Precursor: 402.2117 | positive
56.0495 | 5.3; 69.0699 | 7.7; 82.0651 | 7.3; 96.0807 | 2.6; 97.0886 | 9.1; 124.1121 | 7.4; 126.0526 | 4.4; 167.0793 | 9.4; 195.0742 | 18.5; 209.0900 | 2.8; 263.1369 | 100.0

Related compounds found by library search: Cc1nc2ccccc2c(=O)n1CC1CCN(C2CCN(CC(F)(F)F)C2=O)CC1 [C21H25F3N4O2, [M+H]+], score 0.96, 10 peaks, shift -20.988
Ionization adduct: [M+H]+
Formula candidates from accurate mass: C14H32ClN5O6 (+0.8 ppm), C18H26F3N5O2 (+1.4 ppm), C22H34Cl2FN (-2.0 ppm), C12H28FN7O7 (+2.5 ppm); 38 CHNOPSFCl formulas within 5 ppm
Suggest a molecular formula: C18H26F3N5O2
Structural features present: lactam; methoxy; tertiary amine; piperidine; trifluoromethyl
Identify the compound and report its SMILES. COc1nccnc1N(C)CC1CCN(C2CCN(CC(F)(F)F)C2=O)CC1
Instrument: Orbitrap ID-X
Which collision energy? NCE 60
